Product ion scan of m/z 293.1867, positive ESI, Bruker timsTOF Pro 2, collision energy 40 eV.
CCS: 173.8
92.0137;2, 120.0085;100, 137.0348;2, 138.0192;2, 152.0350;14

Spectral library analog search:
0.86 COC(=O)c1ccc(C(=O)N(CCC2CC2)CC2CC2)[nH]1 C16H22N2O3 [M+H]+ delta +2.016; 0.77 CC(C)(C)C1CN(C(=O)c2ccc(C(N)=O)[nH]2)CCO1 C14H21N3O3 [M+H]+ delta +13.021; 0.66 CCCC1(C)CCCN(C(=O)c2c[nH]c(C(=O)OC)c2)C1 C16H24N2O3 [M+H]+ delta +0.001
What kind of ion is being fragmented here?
[M+H]+
Formula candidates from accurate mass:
C16H24N2O3 (+2.5 ppm), C16H24F4 (-6.8 ppm), C16H27ClF2 (+8.5 ppm); 14 CHNOPSFCl formulas within 10 ppm
MolecularFormula:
C16H24N2O3
Annotate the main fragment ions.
152.0350 C7H6NO3+; 120.0085 C6H2NO2+
Annotated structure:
COC(=O)c1cc(C(=O)N2CC(C(C)C)C2C(C)C)c[nH]1
